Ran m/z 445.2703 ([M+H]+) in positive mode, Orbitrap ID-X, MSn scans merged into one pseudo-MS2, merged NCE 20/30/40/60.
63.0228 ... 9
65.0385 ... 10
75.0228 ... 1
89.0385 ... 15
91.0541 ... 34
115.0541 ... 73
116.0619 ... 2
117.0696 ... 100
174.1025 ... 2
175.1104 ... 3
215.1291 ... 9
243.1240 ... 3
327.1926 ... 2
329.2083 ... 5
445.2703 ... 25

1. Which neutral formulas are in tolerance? C31H34F2 (+0.4 ppm), C24H42FO2PS (+0.7 ppm), C26H32N6O (-1.7 ppm), C28H35F3O (-2.2 ppm), C25H45ClS2 (-4.7 ppm); 46 CHNOPSFCl formulas within 5 ppm
2. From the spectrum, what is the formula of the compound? C26H32N6O
3. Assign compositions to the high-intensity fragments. 329.2083 C17H25N6O+, 215.1291 C12H15N4+, 117.0696 C9H9+, 115.0541 C9H7+, 91.0541 C7H7+, 65.0385 C5H5+, 63.0228 C5H3+
4. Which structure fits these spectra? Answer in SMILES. Cc1cc(C)nc(-n2nc(C)c(CC(=O)N3CCN(CC=Cc4ccccc4)CC3)c2C)n1
